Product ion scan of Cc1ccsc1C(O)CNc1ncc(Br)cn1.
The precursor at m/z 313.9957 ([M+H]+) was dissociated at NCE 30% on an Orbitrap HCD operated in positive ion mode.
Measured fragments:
295.9852 : 100% / 266.9585 : 5% / 263.0048 : 6% / 261.9972 : 3% / 252.9424 : 3% / 185.9660 : 46% / 173.9660 : 8% / 123.0260 : 55% / 113.0417 : 9% / 111.0263 : 4% /
106.0648 : 3% / 97.0104 : 17% / 79.0209 : 4%
